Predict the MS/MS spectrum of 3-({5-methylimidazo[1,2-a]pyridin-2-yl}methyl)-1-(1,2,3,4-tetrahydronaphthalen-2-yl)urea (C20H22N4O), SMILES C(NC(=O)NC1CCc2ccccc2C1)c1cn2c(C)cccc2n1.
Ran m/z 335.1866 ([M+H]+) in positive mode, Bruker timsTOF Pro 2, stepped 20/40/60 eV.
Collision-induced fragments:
m/e,Abund,assignment
91.0548,0.020,C7H7+
92.0501,0.029,
117.0452,0.045,C7H5N2+
119.0609,0.091,C7H7N2+
145.0767,1.000,C9H9N2+
162.1034,0.459,C9H12N3+
188.0825,0.128,C10H10N3O+
335.1872,0.045,C20H23N4O+
